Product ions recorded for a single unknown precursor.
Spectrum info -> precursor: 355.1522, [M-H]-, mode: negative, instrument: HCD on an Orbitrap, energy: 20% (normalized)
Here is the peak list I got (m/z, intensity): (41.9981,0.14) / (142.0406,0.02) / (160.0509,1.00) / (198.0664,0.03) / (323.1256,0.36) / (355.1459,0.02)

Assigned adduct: [M-H]-. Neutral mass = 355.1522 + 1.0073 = 356.1595 Da.
5 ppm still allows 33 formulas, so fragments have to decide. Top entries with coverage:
C17H20N6O3 -0.6 ppm, 100%
C13H24F3N4O2P +1.6 ppm, 99%
C11H21N10O2P +2.3 ppm, 100%
C12H20F4N6O2 +3.1 ppm, 99%
Coverage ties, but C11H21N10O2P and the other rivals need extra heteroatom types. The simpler C17H20N6O3 is right (-0.6 ppm; RDBE 11).
What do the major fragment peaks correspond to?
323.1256 C16H15N6O2-, loss of methanol (CH4O)
160.0509 C8H6N3O-, loss of C9H13N3O2
41.9981 CNO-, loss of C16H19N5O2; cyanate
Fragment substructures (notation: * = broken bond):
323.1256 *C1CC(c2n[nH]c(=O)n2CC)N(C(=O)c2ccc3nccn3c2)C1
160.0509 *N(*)C(=O)c1ccc2nccn2c1
Structure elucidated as CCn1c(C2CC(OC)CN2C(=O)c2ccc3nccn3c2)n[nH]c1=O; its formula is C17H20N6O3.
Chiral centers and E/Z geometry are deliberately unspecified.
